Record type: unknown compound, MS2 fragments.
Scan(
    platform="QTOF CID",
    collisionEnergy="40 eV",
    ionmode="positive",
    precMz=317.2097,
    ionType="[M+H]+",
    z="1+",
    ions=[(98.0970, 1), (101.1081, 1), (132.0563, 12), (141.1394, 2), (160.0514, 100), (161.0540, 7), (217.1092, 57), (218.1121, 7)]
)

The [M+H]+ assignment implies a neutral mass of 317.2097 - 1.0073 = 316.2024 Da.
Accurate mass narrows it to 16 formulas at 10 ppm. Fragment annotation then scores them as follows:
C13H25FN6O2 +0.4 ppm, 92%
C14H29N4O2P -1.2 ppm, 56%
C8H26ClFN10 +3.1 ppm, 84%
C16H24N6O +4.0 ppm, 92%
C20H28O3 -4.5 ppm, 60%
Fragment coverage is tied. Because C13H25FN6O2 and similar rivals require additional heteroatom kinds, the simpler C16H24N6O is chosen (+4.0 ppm; RDBE 8).
Product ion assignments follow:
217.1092 C11H13N4O+, loss of C5H12N2
160.0514 C8H6N3O+, loss of C8H19N3
132.0563 C7H6N3+, loss of C9H19N3O
Bond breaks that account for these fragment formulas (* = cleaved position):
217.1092 *CC(C)NC(=O)c1cnc2c(c1)ncn2C
160.0514 *C(=O)c1cnc2c(c1)ncn2C
132.0563 *c1cnc2c(c1)ncn2C
Compound: CC(CN1CCN(C)CC1)NC(=O)c1cnc2c(c1)ncn2C; Formula: C16H24N6O
